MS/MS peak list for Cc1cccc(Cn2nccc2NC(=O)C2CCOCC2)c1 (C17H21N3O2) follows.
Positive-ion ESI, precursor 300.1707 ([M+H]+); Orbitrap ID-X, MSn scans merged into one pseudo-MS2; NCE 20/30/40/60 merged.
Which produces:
51.023 19
53.039 4
65.038 4
77.038 9
79.054 21
95.049 29
96.055 17
103.054 11
105.070 100
176.082 3
188.118 30
300.170 11
